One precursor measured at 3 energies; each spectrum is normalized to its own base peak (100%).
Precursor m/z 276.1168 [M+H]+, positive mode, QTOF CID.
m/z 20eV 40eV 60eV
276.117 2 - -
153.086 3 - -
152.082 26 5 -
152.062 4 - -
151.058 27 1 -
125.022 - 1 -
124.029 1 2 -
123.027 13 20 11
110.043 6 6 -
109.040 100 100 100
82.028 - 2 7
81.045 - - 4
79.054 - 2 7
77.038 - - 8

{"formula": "C14H17N3OS", "smiles": "Cc1ccc(SCCNC(=O)c2cnn(C)c2)cc1"}
